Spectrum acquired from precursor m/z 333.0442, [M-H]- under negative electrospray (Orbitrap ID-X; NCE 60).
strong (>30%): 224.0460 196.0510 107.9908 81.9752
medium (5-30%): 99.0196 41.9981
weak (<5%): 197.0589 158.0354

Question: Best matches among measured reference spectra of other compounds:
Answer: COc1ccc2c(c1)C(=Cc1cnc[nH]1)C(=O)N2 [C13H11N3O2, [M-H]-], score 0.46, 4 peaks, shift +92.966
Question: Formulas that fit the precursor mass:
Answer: C14H14ClF3N2S (-1.1 ppm), C17H10N4O2S (-2.9 ppm), C17H7F5N2 (-4.4 ppm); 54 CHNOPSFCl formulas within 5 ppm
Question: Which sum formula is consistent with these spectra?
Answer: C17H10N4O2S
Question: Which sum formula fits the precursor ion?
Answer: C17H9N4O2S-
Question: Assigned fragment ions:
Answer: 224.0460 C12H6N3O2-, 197.0589 C11H7N3O-, 196.0510 C11H6N3O-, 158.0354 C8H4N3O-, 107.9908 C5H2NS-, 41.9981 CNO-
Question: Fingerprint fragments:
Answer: 41.9981 = cyanate
Question: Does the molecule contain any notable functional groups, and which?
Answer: amide, nitrile, benzene ring, furan, thiophene, imidazole
Question: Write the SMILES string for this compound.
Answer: N#Cc1ccsc1C(=O)Nc1ccc2nc(-c3ccco3)[nH]c2c1
